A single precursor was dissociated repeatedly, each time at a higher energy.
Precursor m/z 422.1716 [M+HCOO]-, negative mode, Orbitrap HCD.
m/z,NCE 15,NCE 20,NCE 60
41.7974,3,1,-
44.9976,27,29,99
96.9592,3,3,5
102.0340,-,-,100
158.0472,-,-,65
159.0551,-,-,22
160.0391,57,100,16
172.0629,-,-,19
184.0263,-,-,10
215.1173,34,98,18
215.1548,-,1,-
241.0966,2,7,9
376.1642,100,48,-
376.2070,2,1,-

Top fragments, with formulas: 159.0551 C9H7N2O-. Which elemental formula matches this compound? C22H23N3O3. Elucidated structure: CC(C)Cn1nc(CC(=O)NCC(=O)c2ccccc2)c2ccccc2c1=O. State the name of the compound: EiM08-38448.
